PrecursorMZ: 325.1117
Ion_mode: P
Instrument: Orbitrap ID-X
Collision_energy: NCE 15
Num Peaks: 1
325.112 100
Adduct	[M+H]+
Neutral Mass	324.1045
Candidate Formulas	C8H20Cl2F2N6O (+0.2 ppm), C17H16N4OS (-0.2 ppm), C11H15F3N4O4 (-0.4 ppm), C9H18ClFN8S (-1.1 ppm), C13H22Cl2F4 (+2.9 ppm); 30 CHNOPSFCl formulas within 5 ppm
Formula	C17H16N4OS
